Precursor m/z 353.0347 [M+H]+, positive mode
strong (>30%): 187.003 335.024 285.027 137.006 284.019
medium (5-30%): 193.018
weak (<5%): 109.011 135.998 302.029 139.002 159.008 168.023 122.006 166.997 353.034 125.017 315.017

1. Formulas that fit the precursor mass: C12H17Cl2F3O2S (-1.2 ppm), C14H16ClF2O2PS (+2.6 ppm), C14H10F2N4OS2 (+2.9 ppm); 146 CHNOPSFCl formulas within 10 ppm
2. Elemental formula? C14H10F2N4OS2
3. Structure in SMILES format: O=C(Nc1nnc(-c2cccs2)[nH]1)c1ccc(SC(F)F)cc1
4. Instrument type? Bruker timsTOF Pro 2
5. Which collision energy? 40 eV
6. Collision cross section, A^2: 181.9
